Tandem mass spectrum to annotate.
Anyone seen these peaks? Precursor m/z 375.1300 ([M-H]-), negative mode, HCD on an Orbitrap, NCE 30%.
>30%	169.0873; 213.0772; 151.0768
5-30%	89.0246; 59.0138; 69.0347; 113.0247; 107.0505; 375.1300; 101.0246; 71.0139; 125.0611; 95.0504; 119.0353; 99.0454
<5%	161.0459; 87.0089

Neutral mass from [M-H]-: 375.1300 + 1.0073 = 376.1373 Da.
53 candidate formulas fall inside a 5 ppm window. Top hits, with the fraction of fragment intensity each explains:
C16H24O10 +0.9 ppm, 100%
C17H28O5S2 -1.4 ppm, 100%
C17H20N4O6 -2.7 ppm, 100%
Tied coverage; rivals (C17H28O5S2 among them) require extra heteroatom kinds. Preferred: C16H24O10, +0.9 ppm, RDBE 5.
Fragment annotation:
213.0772 C10H13O5-, loss of an anhydrohexose (C6H10O5)
169.0873 C9H13O3-, loss of C7H10O7
151.0768 C9H11O2-, loss of C7H12O8
89.0246 C3H5O3-, loss of C13H18O7
59.0138 C2H3O2-, loss of C14H20O8; acetate or sugar cross-ring ion
Fragment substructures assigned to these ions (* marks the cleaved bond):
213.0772 *OC1OC=C(C(=O)O)C2CC(O)C(C)C12
151.0768 *C1=COC(*)C2C1CC(O)C2C
To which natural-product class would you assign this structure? Terpenoids / Monoterpenoids
Source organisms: Strychnos lucida, Strychnos nux-vomica, Strychnos axillaris, among others
The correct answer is 8-Epiloganic acid, C16H24O10, SMILES CC1C(O)CC2C(C(=O)O)=COC(OC3OC(CO)C(O)C(O)C3O)C21.
